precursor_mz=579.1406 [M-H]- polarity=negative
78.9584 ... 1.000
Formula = C23H26FN6O9P
Smiles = COc1cc(Nc2ncc(F)c(Nc3ccc4c(n3)N(COP(=O)(O)O)C(=O)C(C)(C)O4)n2)cc(OC)c1OC
Name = Fostamatinib
Instrument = Orbitrap ID-X
Collision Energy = 30% (normalized)
